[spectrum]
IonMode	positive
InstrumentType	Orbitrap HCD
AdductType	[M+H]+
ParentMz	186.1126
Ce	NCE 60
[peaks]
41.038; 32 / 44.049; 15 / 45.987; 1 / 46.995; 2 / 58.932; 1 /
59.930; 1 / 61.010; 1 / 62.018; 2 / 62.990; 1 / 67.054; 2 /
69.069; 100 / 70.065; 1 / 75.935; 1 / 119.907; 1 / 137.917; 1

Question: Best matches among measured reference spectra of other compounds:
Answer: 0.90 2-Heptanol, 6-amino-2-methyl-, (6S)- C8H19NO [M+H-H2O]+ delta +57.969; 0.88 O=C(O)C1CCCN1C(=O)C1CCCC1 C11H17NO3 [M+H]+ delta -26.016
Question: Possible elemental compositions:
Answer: C9H15NO3 (+0.7 ppm)
Question: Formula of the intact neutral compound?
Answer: C9H15NO3
Question: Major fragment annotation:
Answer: 69.069 C5H9+; 44.049 C2H6N+; 41.038 C3H5+
Question: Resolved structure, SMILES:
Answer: C(=O)(NC(C)C(=O)O)C1CCCC1
